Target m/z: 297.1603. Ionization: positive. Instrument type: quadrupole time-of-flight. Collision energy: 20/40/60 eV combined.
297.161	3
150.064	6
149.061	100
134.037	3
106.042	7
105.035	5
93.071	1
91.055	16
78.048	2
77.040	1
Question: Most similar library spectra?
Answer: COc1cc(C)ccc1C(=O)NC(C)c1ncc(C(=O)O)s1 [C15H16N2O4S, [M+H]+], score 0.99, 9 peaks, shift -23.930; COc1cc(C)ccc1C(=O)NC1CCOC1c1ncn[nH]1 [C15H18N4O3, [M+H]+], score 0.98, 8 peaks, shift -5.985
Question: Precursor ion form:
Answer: [M+H]+
Question: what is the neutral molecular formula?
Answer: C18H20N2O2
Question: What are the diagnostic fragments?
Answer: 105.035 = benzoyl
Question: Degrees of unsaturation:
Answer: 10
Question: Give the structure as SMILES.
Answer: c1(CN(C(=O)c2cc(C)ccc2OC)C2CC2)ccccn1
